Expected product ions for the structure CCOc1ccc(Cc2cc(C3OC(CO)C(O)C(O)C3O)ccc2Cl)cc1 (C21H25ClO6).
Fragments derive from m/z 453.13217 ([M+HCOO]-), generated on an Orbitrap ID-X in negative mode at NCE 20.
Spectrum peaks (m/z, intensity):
44.99766 [999]
59.01328 [22] C2H3O2-
317.09396 [22] C18H18ClO3-
329.09372 [111] C19H18ClO3-
407.12552 [60] C21H24ClO6-
